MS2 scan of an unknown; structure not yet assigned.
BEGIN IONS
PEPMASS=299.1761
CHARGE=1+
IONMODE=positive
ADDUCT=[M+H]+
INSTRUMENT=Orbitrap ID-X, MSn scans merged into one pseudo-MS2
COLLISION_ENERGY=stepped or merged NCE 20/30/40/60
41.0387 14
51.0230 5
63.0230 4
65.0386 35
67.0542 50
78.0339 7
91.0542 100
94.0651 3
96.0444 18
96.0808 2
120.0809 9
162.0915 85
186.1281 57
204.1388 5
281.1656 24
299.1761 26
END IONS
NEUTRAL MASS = 298.1681
PRECURSOR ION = C18H23N2O2+
FRAGMENTS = 186.1281 C13H16N+; 162.0915 C10H12NO+; 91.0542 C7H7+; 67.0542 C5H7+; 65.0386 C5H5+
FORMULA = C18H22N2O2
GROUPS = alcohol, tertiary amine, benzene ring, pyridine, piperidine
SMILES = O=c1ccccn1CC1(O)CCN(Cc2ccccc2)CC1
